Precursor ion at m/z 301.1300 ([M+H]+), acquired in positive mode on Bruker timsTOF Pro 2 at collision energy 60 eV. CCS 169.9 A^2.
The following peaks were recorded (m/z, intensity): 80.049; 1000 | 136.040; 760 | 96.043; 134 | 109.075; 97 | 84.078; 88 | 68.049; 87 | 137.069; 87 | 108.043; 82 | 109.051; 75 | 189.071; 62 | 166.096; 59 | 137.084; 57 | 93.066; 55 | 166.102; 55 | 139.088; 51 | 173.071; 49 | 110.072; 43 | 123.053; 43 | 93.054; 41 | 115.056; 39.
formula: C15H16N4O3
smiles: Cc1ccnc(O)c1C(=O)N1CCc2c(ncn(C)c2=O)C1
